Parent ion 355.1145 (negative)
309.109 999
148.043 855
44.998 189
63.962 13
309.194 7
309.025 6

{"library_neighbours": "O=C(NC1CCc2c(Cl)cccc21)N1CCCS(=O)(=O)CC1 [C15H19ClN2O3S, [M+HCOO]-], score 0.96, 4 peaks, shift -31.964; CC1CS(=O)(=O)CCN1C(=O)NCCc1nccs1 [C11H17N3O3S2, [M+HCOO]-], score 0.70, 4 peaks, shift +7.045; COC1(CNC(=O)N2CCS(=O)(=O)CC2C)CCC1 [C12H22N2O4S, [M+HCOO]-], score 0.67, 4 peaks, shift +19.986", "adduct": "[M+HCOO]-", "neutral_mass": "310.1163", "candidate_formulas": "C12H20F2N2O3S (+0.1 ppm), C13H13F3N6 (+3.0 ppm), C11H19FN2O7 (-4.3 ppm); 21 CHNOPSFCl formulas within 5 ppm", "formula": "C12H20F2N2O3S", "rdbe": "3", "groups": "sulfone; urea", "smiles": "O=C(NC1CCC(F)(F)CC1)N1CCCS(=O)(=O)CC1", "instrument": "Orbitrap ID-X", "collision_energy": "NCE 20"}
